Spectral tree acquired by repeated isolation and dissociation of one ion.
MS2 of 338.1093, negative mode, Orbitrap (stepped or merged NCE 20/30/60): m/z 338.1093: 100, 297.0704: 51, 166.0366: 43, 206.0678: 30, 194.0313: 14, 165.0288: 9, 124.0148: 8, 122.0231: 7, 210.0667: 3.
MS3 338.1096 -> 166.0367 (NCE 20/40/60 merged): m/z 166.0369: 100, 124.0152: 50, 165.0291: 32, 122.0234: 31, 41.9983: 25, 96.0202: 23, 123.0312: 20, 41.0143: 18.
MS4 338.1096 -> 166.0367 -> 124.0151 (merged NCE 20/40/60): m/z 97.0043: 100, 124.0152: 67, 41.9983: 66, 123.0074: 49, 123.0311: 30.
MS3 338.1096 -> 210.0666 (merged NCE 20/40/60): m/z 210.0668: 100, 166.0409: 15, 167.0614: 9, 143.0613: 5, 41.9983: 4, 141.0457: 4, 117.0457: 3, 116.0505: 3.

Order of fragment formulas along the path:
C13H16N5O6- -(C8H12O4)-> C5H4N5O2- -(CH2N2)-> C4H2N3O2-
Q: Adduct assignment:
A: [M-H]-
Q: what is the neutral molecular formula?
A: C13H17N5O6
Q: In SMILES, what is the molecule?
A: C=CCn1c(=O)n(C2OC(CO)C(O)C2O)c2[nH]c(N)nc(=O)c21
